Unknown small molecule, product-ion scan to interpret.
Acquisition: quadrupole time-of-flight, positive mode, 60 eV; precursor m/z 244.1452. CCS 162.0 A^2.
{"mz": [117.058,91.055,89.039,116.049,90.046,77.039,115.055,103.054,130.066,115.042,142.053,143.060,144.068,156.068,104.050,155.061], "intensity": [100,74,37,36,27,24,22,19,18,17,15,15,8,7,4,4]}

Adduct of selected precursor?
[M+H]+
What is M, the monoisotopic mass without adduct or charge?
243.1372
Parent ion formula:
C14H18N3O+
Fragmentation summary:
130.066 C9H8N+; 117.058 C8H7N+; 116.049 C8H6N+; 89.039 C7H5+; 77.039 C6H5+
The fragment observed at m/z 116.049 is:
C8H6N+
What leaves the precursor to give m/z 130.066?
C5H10N2O
Which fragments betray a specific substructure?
77.039 = phenyl
Anyone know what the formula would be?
C14H17N3O
RDBE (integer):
8
Contained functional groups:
amide, benzene ring, pyrazole
SMILES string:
CC(C)NC(=O)c1cccc(-c2cnn(C)c2)c1
